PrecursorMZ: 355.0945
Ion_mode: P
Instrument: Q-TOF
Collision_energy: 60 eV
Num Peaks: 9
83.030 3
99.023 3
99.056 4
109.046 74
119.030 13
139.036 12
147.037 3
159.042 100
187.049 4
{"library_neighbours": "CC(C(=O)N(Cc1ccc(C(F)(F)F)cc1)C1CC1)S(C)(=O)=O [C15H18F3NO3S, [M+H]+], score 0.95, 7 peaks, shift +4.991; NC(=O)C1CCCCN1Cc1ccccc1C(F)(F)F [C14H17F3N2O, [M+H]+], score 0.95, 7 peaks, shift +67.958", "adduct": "[M+H]+", "formula": "C13H17F3N2O4S", "precursor_ion": "C13H18F3N2O4S+", "fragments": "159.042 C8H6F3+; 99.056 C4H7N2O+", "groups": "amide; methoxy; sulfonamide; benzene ring; trifluoromethyl", "smiles": "COCCN(CC(N)=O)S(=O)(=O)c1ccc(C)c(C(F)(F)F)c1", "name": "2-[N-(2-methoxyethyl)-4-methyl-3-(trifluoromethyl)benzenesulfonamido]acetamide"}
